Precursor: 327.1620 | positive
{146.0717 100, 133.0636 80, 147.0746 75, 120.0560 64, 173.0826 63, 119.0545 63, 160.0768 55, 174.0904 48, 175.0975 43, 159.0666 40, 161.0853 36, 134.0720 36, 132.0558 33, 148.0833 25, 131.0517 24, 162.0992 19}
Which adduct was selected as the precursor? [M+H]+. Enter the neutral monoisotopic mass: 326.1543. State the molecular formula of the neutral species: C18H19FN4O. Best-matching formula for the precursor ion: C18H20FN4O+. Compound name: 4-{5-ethyl-7H-pyrrolo[2,3-d]pyrimidin-4-yl}-2-(2-fluorophenyl)morpholine. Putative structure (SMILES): CCc1c[nH]c2ncnc(N3CCOC(c4ccccc4F)C3)c12. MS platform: Bruker timsTOF Pro 2. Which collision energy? 60 eV. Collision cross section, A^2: 177.8.
